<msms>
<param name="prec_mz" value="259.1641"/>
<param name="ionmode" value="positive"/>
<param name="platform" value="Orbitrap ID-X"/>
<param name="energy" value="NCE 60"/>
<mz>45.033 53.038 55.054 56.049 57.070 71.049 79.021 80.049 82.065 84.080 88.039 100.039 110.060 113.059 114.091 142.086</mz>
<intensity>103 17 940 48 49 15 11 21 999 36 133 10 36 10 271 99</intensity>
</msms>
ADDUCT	[M+H]+
FORMULA	C12H22N2O4
SMILES	COC(=O)C1CC(N)CCN1C(=O)OC(C)(C)C
